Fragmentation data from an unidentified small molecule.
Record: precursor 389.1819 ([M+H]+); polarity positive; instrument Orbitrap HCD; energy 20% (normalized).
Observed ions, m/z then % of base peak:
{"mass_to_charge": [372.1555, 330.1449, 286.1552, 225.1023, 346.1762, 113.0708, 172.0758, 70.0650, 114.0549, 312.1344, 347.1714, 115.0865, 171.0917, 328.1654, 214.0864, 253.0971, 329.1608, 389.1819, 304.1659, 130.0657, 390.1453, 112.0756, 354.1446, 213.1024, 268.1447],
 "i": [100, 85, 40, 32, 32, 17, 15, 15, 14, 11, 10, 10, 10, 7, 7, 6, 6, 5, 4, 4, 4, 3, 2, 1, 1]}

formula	C19H24N4O5
smiles	CC(=O)c1cn(CCC(=O)NC(CCCNC(N)=O)C(=O)O)c2ccccc12
